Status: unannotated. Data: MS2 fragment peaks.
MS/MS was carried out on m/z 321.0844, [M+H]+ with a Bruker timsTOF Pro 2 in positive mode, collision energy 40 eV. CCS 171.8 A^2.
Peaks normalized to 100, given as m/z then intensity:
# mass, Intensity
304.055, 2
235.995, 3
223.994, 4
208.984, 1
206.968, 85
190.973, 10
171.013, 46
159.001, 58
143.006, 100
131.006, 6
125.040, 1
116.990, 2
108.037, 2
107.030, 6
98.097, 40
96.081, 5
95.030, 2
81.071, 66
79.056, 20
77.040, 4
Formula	C13H18ClFN2O2S
Smiles	Cc1cc(S(=O)(=O)NC2CCCCC2N)c(Cl)cc1F
